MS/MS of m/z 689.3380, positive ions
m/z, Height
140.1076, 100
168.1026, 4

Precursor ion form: [2M+H]+. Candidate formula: C18H21FN4O2. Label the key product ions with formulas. 140.1076 C8H14NO+. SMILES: CC(C)C(C(=O)Nc1ccc(-n2cccn2)c(F)c1)N1CCCC1=O. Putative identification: N-[3-fluoro-4-(1H-pyrazol-1-yl)phenyl]-3-methyl-2-(2-oxopyrrolidin-1-yl)butanamide. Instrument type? Bruker timsTOF Pro 2. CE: 60 eV. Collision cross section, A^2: 250.2.
